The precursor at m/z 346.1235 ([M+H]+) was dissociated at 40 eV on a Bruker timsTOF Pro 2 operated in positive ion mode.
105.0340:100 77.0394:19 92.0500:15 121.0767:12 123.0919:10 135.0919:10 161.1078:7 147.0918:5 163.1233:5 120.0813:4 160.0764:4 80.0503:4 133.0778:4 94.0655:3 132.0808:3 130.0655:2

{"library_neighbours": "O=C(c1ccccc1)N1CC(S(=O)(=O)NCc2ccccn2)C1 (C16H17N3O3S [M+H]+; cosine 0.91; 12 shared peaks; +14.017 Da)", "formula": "C17H19N3O3S", "fragments": "160.0764 C10H10NO+; 123.0919 C7H11N2+; 121.0767 C7H9N2+; 120.0813 C8H10N+; 105.0340 C7H5O+; 92.0500 C6H6N+; 80.0503 C5H6N+; 77.0394 C6H5+", "diagnostic_ions": "105.0340 = benzoyl, 77.0394 = phenyl", "smiles": "CN(Cc1ccccn1)S(=O)(=O)C1CN(C(=O)c2ccccc2)C1"}
